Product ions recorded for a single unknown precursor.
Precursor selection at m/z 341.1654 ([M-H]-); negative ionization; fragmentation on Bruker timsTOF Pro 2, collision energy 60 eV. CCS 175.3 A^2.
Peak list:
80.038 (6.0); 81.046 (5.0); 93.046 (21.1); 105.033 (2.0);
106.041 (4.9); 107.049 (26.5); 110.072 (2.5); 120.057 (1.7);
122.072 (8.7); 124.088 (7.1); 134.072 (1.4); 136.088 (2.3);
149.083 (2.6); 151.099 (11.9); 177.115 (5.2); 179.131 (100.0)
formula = C15H26N4O3S
smiles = C1CCOC(CS(=O)(=O)N2CCN(CC)C(c3ncc[nH]3)C2)C1
